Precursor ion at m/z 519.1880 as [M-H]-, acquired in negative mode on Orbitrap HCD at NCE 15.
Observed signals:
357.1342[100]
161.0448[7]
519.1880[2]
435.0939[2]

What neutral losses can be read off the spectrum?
C6H10O5 (an anhydrohexose) to 357.1342
Identify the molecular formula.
C26H32O11
Degree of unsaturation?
11
Class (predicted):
Lignans, neolignans and related compounds > Lignan glycosides
Structural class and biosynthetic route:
Shikimates and Phenylpropanoids; Lignans; Furofuranoid lignans
Best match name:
Epipinoresinol-4'-O-|A-D-glucoside
Report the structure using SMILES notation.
COc1cc(C2OCC3C(c4ccc(OC5OC(CO)C(O)C(O)C5O)c(OC)c4)OCC23)ccc1O
Natural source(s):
Cistanche tubulosa, Cistanche phelypaea, Balanophora japonica, Valeriana officinalis, among others
